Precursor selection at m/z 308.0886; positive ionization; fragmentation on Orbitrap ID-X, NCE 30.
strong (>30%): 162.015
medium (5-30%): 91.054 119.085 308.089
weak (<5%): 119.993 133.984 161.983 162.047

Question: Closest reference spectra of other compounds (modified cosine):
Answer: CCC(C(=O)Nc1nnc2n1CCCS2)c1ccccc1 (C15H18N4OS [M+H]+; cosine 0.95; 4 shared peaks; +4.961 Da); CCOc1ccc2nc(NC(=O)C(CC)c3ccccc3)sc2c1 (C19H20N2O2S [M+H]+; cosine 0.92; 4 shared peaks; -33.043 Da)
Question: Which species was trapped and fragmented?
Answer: [M+H]+
Question: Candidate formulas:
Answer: C14H17N3OS2 (+0.1 ppm), C7H19Cl2N5O4 (-0.3 ppm), C13H19ClFNO2S (+1.4 ppm), C14H9N7O2 (-1.5 ppm), C11H18FN3O2S2 (-3.7 ppm); 26 CHNOPSFCl formulas within 5 ppm
Question: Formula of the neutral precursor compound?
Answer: C14H17N3OS2
Question: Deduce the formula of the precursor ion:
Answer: C14H18N3OS2+
Question: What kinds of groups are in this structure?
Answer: amide; thioether; benzene ring
Question: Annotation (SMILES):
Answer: CCSc1nnc(NC(=O)C(CC)c2ccccc2)s1
Question: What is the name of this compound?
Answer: N-[5-(ethylsulfanyl)-1,3,4-thiadiazol-2-yl]-2-phenylbutanamide
